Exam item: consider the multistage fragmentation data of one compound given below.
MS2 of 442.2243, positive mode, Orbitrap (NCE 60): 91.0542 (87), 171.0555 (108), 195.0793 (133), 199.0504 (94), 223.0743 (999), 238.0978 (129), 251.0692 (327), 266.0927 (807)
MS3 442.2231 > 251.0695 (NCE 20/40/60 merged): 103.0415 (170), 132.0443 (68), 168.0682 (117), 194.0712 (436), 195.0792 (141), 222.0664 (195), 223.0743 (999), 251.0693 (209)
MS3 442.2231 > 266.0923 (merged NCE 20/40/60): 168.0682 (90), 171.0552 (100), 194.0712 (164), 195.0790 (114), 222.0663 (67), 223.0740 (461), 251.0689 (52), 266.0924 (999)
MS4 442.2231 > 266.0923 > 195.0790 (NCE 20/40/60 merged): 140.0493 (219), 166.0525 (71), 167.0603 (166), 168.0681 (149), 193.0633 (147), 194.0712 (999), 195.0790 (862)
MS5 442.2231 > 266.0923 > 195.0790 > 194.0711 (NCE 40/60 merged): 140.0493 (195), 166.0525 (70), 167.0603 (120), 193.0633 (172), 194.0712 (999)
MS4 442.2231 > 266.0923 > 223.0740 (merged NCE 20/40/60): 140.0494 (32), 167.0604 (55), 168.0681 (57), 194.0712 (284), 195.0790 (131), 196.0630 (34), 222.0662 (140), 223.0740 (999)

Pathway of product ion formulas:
C26H28N5O2+ -(C12H19N2)-> C14H9N3O2+
C26H28N5O2+ -(C11H16N2)-> C15H12N3O2+ -(C3H3O2)-> C12H9N3+ -(H)-> C12H8N3+
C26H28N5O2+ -(C11H16N2)-> C15H12N3O2+ -(C2H3O)-> C13H9N3O+
ADDUCT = [M+H]+
FORMULA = C26H27N5O2
SMILES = COc1ccc(-n2ncc(C(=O)N3CCN(Cc4ccccc4)CC3)c2-n2cccc2)cc1
